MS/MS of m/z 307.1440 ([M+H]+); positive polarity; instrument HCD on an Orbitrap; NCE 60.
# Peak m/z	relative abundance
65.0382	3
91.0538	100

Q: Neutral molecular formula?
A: C19H18N2O2
Q: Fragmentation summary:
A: 91.0538 C7H7+
Q: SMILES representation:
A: n1(Cc2ccccc2)cc(C(=O)OCC)c(-c2ccccc2)n1
